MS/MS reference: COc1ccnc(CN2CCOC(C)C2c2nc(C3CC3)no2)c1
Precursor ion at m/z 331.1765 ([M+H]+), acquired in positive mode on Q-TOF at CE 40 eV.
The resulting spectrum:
- s [> 30 %]: 99.068, 123.069, 124.076 [C7H10NO+], 221.130 [C12H17N2O2+]
- m [5–30 %]: 84.045 [C4H6NO+], 98.061 [C5H8NO+], 112.077 [C6H10NO+], 150.092 [C9H12NO+], 162.092 [C10H12NO+], 176.071 [C10H10NO2+], 193.098 [C10H13N2O2+], 203.119 [C12H15N2O+]
Ion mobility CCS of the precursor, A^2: 176.1
